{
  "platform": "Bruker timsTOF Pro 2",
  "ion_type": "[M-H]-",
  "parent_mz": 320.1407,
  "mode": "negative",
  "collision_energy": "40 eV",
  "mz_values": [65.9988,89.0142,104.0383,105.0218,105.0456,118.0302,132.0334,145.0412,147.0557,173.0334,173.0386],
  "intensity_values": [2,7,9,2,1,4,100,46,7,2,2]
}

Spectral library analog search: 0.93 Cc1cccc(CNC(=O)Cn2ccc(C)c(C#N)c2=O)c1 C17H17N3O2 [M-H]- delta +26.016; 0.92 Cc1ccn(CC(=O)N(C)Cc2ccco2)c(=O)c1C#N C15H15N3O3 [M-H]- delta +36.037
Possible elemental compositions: C19H19N3O2 (+0.8 ppm), C18H24ClNO2 (-4.9 ppm), C11H24ClN7S (-7.1 ppm), C12H24N3O5P (+8.2 ppm); 35 CHNOPSFCl formulas within 10 ppm
What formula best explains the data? C19H19N3O2
Top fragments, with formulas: 145.0412 C8H5N2O-; 132.0334 C7H4N2O-; 104.0383 C6H4N2-
Detected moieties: amide; nitrile; benzene ring; pyridine
Connectivity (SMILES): Cc1ccn(CC(=O)NCC2(c3ccccc3)CC2)c(=O)c1C#N
Compound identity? 2-(3-cyano-4-methyl-2-oxo-1,2-dihydropyridin-1-yl)-N-[(1-phenylcyclopropyl)methyl]acetamide
